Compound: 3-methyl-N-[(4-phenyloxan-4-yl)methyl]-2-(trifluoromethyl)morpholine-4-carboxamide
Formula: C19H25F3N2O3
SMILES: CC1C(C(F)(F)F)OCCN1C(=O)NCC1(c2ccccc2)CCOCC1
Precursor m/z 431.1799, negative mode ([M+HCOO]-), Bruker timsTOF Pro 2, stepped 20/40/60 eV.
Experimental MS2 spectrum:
385.175 (100, C19H24F3N2O3-), 168.064 (26, C6H9F3NO-), 98.062 (24, C5H8NO-), 80.051 (7), 325.158 (4)
